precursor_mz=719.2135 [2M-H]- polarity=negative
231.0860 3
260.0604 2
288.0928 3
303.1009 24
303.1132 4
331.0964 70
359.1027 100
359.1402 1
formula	C16H17ClN6O2
fragments	359.1027 C16H16ClN6O2-, 303.1132 C14H16ClN6-
smiles	O=c1nc(C2CCCCN2Cc2cc(=O)n3cc(Cl)ccc3n2)[nH][nH]1
instrument	Bruker timsTOF Pro 2
collision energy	40 eV
ccs	248.0
